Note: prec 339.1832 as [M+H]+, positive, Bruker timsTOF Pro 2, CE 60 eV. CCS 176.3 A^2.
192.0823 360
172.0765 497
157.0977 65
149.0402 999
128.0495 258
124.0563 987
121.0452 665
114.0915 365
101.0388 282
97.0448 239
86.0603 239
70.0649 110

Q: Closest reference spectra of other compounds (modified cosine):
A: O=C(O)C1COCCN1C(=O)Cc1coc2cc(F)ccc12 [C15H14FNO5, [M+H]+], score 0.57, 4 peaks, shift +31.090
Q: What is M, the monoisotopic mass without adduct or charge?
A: 338.1754
Q: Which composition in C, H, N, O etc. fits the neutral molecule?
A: C16H23FN4O3
Q: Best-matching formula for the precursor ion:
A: C16H24FN4O3+
Q: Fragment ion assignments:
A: 149.0402 C9H6FO+; 124.0563 C7H7FN+; 121.0452 C8H6F+
Q: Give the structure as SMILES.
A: NC(=O)NC(CC(=O)NCCN1CCOCC1)c1ccccc1F
